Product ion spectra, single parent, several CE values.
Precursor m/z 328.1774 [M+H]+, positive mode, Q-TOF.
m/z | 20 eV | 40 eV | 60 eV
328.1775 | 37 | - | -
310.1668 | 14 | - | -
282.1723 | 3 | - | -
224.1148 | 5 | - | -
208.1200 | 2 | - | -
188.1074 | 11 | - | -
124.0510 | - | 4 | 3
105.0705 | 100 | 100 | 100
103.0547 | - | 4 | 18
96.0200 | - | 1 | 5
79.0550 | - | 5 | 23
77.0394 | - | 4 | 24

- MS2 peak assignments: 310.1668 C17H20N5O+, 188.1074 C12H14NO+, 105.0705 C8H9+, 103.0547 C8H7+, 79.0550 C6H7+, 77.0394 C6H5+
- Molecular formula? C17H21N5O2
- Structural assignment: c1cc(C)ccc1CN1CCC(NC(=O)c2cnn(CC)n2)C1=O
